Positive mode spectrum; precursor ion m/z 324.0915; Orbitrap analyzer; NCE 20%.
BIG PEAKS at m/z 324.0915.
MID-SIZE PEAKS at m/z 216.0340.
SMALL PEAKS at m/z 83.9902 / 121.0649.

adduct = [M+H]+
neutral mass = 323.0841
formula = C16H13N5OS
precursor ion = C16H14N5OS+
fragments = 216.0340 C9H6N5S+
groups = methoxy; benzene ring; pyridine
smiles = O(C)c1ccc(Cc2nnc3sc(-c4ccccn4)nn23)cc1
